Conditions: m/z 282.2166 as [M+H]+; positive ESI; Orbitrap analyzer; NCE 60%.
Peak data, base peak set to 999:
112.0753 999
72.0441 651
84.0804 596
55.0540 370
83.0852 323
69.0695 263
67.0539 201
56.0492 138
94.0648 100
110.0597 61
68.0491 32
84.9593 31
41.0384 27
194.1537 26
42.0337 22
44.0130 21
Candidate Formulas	C10H28ClN7 (-0.5 ppm), C8H24FN9O (+1.9 ppm), C15H27N3O2 (-3.6 ppm)
Formula	C15H27N3O2
Fragments	112.0753 C6H10NO+; 84.0804 C5H10N+; 83.0852 C6H11+; 72.0441 C3H6NO+; 69.0695 C5H9+; 67.0539 C5H7+; 56.0492 C3H6N+; 55.0540 C4H7+
Smiles	C1CN(C(=O)N(C)C)CCC1C(=O)NC1CCCCC1
